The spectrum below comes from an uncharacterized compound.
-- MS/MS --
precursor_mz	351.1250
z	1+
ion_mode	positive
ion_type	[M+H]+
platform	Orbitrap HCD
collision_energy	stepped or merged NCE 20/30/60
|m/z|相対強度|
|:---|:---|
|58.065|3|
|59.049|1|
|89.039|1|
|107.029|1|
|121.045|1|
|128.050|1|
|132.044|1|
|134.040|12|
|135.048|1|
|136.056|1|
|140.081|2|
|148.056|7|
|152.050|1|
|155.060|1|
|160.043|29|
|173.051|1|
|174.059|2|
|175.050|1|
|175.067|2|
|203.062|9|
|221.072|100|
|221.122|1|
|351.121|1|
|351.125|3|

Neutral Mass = 350.1179
Precursor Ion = C19H16FN4O2+
Formula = C19H15FN4O2
Rdbe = 14
Groups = amide, lactam, benzene ring, pyrazole, aryl fluoride
Smiles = Cc1cc(C(=O)Nc2ccc3c(c2)C(=O)NC3)nn1-c1ccc(F)cc1
